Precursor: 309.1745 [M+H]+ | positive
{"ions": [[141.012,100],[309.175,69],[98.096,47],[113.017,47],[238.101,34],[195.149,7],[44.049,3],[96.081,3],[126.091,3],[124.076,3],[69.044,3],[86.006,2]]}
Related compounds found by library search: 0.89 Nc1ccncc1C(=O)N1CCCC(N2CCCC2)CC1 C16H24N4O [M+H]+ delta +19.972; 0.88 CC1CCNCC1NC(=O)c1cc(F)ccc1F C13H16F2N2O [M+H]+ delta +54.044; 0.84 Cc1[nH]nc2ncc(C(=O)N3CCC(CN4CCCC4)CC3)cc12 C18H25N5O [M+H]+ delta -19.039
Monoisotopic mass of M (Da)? 308.1671
State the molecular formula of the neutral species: C15H24N4OS
Which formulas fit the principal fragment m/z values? 141.012 C5H5N2OS+; 113.017 C4H5N2S+; 98.096 C6H12N+
Identify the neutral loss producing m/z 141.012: C10H20N2
Connectivity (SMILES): CNc1ncc(C(=O)N2CCCC(N3CCCC3)CC2)s1
Instrument: Orbitrap ID-X
Energy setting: NCE 20/30/60 merged
